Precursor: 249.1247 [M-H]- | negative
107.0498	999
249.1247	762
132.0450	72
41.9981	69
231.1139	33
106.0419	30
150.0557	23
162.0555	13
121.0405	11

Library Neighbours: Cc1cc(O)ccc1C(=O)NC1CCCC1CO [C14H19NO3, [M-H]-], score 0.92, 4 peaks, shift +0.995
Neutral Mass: 250.1317
Formula: C13H18N2O3
Precursor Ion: C13H17N2O3-
Fragments: 132.0450 C8H6NO-, 107.0498 C7H7O-, 41.9981 CNO-
Smiles: Cc1cc(C(=O)NCCCCC(N)=O)ccc1O
Instrument: Orbitrap ID-X
Collision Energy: NCE 20/30/60 merged
